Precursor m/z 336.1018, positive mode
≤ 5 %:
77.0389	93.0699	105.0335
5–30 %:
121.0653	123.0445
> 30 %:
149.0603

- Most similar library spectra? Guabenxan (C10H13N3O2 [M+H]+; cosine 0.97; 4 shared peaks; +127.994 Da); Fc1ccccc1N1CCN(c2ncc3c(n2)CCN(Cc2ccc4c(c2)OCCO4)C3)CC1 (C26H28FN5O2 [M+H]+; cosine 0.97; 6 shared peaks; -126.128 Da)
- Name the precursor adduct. [M+H]+
- Which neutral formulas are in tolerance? C15H17N3O4S (+1.6 ppm), C9H19F2N3O6S (-5.2 ppm), C14H20F2NO2PS (+7.4 ppm), C9H22ClN3O6S (+8.2 ppm), C13H16F3N3O2S (+8.9 ppm); 75 CHNOPSFCl formulas within 10 ppm
- Neutral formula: C15H17N3O4S
- Exercise: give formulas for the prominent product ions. 149.0603 C9H9O2+, 123.0445 C7H7O2+, 121.0653 C8H9O+, 77.0389 C6H5+
- Structural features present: ester, methoxy, benzene ring
- SMILES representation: COC(=O)CCc1nnc(NCc2ccc3c(c2)OCCO3)s1
- MS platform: Bruker timsTOF Pro 2
- Which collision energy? 40 eV
- CCS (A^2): 179.0
